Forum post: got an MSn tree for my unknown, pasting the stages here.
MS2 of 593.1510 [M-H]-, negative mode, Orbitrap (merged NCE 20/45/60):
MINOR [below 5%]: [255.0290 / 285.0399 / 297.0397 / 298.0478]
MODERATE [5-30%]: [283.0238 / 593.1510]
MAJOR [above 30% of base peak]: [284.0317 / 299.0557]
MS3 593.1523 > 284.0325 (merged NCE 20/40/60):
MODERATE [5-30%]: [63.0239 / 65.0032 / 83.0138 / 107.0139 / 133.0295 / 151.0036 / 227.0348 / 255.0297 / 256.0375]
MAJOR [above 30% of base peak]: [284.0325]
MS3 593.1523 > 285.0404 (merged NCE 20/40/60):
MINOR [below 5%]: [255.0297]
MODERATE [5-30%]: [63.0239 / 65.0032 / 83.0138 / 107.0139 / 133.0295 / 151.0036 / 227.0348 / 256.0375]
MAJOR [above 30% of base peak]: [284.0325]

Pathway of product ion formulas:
C27H29O15- -(C12H21O9)-> C15H8O6-
C27H29O15- -(C12H20O9)-> C15H9O6-
- Best-fit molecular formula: C27H30O15
- Candidate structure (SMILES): COc1cc(-c2cc(=O)c3c(O)cc(OC4OC(CO)C(O)C(O)C4OC4OCC(O)(CO)C4O)cc3o2)ccc1O
- What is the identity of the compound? 3'-Methoxyapiin
